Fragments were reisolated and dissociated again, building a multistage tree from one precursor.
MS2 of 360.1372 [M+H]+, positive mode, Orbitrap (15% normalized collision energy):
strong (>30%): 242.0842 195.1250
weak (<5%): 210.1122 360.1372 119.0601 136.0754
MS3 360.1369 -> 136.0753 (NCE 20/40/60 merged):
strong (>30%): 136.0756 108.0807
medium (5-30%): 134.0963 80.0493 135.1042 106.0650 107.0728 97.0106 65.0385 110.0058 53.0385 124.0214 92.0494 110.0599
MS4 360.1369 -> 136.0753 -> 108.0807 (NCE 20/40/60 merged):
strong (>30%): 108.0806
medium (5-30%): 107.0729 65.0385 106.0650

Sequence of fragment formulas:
C18H22N3O3S+ -(C10H12N2O2S)-> C8H10NO+ -(CO)-> C7H10N+
Formula	C18H21N3O3S
Name	Rabeprazole
Smiles	COCCCOc1ccnc(C[S+]([O-])c2nc3ccccc3[nH]2)c1C
